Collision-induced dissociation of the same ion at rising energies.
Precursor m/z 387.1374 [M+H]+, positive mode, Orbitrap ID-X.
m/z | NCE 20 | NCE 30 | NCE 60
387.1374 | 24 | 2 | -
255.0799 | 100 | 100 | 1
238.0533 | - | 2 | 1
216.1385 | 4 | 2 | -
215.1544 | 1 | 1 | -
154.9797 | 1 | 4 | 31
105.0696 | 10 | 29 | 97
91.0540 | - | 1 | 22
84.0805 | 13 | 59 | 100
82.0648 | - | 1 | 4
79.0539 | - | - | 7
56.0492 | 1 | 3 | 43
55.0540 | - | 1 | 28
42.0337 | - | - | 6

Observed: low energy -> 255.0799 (C11H15N2O3S+) base peak; high energy -> 84.0805 (C5H10N+) base peak.
fragments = 255.0799 C11H15N2O3S+; 154.9797 C6H3O3S+; 105.0696 C8H9+; 91.0540 C7H7+; 84.0805 C5H10N+; 56.0492 C3H6N+; 55.0540 C4H7+
formula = C20H22N2O4S
smiles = C1CC(NC(=O)c2ccc(C(=O)O)s2)CCN1C(=O)CCc1ccccc1
